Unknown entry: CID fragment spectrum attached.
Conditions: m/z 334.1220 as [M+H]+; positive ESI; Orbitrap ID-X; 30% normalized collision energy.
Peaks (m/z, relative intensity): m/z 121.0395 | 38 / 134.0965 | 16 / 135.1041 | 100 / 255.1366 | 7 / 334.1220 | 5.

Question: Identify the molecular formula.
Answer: C16H19N3O3S
Question: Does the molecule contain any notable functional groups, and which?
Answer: amide; aniline nitrogen; sulfonamide; benzene ring; pyridine
Question: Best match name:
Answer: 2-[2,5-dimethyl(methylsulfonyl)anilino]-N-(3-pyridinyl)acetamide
Question: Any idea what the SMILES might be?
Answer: Cc1ccc(C)c(N(CC(=O)Nc2cccnc2)S(C)(=O)=O)c1
